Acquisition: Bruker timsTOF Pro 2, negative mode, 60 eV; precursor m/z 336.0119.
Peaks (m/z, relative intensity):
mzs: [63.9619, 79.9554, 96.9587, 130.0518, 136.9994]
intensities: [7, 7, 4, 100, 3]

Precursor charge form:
[M-H]-
Molecule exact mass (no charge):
337.0187
Formula, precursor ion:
C12H12ClFNO5S-
What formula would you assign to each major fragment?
130.0518 C5H8NO3-; 96.9587 HO4S-; 79.9554 O3S-; 63.9619 O2S-
Which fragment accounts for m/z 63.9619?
O2S-
Loss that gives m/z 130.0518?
C7H4ClFO2S
Formula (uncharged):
C12H13ClFNO5S
Compute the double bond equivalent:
6
Which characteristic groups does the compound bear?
carboxylic acid; sulfonamide; benzene ring; morpholine; aryl fluoride; aryl chloride
Write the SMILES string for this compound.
c1c(F)ccc(CS(=O)(=O)N2CCOC(C(=O)O)C2)c1Cl
